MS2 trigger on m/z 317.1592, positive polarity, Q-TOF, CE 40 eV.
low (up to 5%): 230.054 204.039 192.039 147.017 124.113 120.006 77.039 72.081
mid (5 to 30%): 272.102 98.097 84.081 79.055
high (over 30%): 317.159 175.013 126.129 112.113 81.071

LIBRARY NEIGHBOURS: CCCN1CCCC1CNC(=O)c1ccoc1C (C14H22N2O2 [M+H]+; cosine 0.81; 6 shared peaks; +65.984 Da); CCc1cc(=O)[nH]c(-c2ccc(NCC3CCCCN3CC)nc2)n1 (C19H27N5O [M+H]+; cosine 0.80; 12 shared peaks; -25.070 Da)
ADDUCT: [M+H]+
FORMULA: C14H19F3N4O
PRECURSOR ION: C14H20F3N4O+
DIAGNOSTIC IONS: 84.081 = tetrahydropyridinium (piperidine type)
RDBE: 6
SMILES: CCN1CCCCC1CNC(=O)c1cnc(C(F)(F)F)nc1
